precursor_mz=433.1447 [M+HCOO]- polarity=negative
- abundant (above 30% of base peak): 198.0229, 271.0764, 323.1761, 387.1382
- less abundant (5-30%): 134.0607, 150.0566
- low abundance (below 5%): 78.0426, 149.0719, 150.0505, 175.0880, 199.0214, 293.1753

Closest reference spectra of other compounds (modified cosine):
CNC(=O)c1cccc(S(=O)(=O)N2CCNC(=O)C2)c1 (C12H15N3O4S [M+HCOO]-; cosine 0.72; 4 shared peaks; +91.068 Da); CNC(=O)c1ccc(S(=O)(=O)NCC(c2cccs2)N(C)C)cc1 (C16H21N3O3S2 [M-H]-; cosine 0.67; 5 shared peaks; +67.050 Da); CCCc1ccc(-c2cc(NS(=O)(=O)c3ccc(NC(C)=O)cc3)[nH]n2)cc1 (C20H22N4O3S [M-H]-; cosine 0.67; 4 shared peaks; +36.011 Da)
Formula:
C20H24N2O4S
Write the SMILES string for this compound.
CNC(=O)c1ccc(S(=O)(=O)N(CCCO)C2CCc3ccccc32)cc1
Instrument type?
Bruker timsTOF Pro 2
Collision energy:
20/40/60 eV combined
Collision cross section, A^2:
207.4
